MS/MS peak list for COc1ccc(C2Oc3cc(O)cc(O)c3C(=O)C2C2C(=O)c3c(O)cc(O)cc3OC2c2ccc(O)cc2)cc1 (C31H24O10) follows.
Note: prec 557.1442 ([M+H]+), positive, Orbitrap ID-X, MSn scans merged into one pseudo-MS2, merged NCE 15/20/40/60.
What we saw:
41.0387,5%(C3H5+) 55.0179,3%(C3H3O+) 67.0178,5%(C4H3O+) 68.9971,8% 69.0334,11% 97.0284,3%(C5H5O2+) 121.0647,3%(C8H9O+) 153.0183,100%(C7H5O4+) 245.0812,3%(C14H13O4+) 405.1343,2%(C24H21O6+) 431.1144,2%(C25H19O7+)
